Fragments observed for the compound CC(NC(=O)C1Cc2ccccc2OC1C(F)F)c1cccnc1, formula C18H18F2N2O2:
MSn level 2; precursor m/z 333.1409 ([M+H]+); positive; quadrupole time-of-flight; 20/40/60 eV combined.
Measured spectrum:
Major: 333.142 [C18H19F2N2O2+]	106.066 [C7H8N+]
Moderate: 227.100 [C11H13F2N2O+]	183.062 [C10H9F2O+]	78.034 [C5H4N+]	80.050 [C5H6N+]
Minor: 77.039 [C6H5+]	115.055 [C9H7+]	79.054 [C6H7+]	123.092 [C7H11N2+]	121.076 [C7H9N2+]	135.061 [C9H8F+]
Collision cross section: 174.3
